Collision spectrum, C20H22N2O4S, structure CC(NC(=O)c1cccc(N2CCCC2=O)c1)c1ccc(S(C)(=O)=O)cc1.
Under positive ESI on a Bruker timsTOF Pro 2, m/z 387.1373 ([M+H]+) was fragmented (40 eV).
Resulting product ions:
121.0660 23
160.0767 19 "C10H10NO+"
162.0922 2 "C10H12NO+"
183.0497 6
188.0714 100 "C11H10NO2+"
